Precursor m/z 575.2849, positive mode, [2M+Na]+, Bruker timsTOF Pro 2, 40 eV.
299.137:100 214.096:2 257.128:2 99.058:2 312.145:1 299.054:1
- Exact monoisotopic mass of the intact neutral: 276.1474
- What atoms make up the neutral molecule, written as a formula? C15H20N2O3
- For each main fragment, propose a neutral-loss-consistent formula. 299.137 C15H20N2NaO3+
- List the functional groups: ester, lactam, methoxy, tertiary amine, benzene ring
- Which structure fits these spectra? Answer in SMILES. COC(=O)CCN1CCNC(=O)CC1c1ccccc1
